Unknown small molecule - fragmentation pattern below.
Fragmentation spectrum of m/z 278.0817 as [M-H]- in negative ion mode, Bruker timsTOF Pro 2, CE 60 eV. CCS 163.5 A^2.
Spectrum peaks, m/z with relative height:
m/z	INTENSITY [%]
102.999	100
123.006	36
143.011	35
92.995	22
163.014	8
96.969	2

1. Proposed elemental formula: C12H13F4NO2
2. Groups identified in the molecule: amide; alcohol; benzene ring; trifluoromethyl; aryl fluoride
3. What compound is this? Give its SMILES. CCC(CO)NC(=O)c1ccc(F)cc1C(F)(F)F
